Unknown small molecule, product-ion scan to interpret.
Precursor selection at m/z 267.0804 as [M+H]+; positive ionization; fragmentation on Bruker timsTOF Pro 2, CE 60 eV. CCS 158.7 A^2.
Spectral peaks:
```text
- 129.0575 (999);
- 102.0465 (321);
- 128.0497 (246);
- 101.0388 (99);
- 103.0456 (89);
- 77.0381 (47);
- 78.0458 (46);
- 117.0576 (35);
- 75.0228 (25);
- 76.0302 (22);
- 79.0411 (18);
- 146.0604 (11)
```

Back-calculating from [M+H]+, 267.0804 - 1.0073 yields a neutral mass of 266.0731 Da.
Formula: C12H14N2O3S, +2.3 ppm, RDBE 7 (one of 32 candidates at 10 ppm).
Given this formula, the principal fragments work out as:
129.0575 C9H7N+, loss of C3H8NO3S
128.0497 C9H6N+, loss of C3H9NO3S
77.0381 C6H5+, loss of C6H10N2O3S; phenyl
Give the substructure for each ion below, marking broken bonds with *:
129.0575 *c1cccc2ccncc12
128.0497 *c1cccc2ccncc12
Annotation: CC(O)CNS(=O)(=O)c1cccc2ccncc12, C12H14N2O3S
